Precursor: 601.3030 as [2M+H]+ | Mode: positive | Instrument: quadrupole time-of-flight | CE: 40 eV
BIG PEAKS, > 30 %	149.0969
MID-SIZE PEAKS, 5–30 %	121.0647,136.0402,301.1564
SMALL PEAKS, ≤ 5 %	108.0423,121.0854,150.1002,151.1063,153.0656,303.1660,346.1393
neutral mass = 300.1474
formula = C17H20N2O3
precursor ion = C34H41N4O6+
rdbe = 9
smiles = CCC(NC(=O)Cn1ccccc1=O)c1ccc(OC)cc1
